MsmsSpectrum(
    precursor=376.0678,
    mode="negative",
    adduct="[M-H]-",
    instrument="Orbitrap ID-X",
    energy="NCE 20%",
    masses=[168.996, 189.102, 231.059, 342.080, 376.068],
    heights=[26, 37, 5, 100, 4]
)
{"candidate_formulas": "C11H25ClN3O3PS2 (-3.4 ppm), C18H17ClFN3OS (-3.7 ppm), C9H18F2N5O5PS (+4.4 ppm); 73 CHNOPSFCl formulas within 5 ppm", "formula": "C18H17ClFN3OS", "precursor_ion": "C18H16ClFN3OS-", "fragments": "189.102 C11H13N2O-", "rdbe": "11", "class": "Benzene and substituted derivatives / Halobenzenes", "smiles": "Cc1ccc(C2CC2C(=O)NNC(=S)Nc2ccc(F)c(Cl)c2)cc1", "name": "N-(3-chloro-4-fluorophenyl)-2-{[2-(4-methylphenyl)cyclopropyl]carbonyl}hydrazinecarbothioamide"}
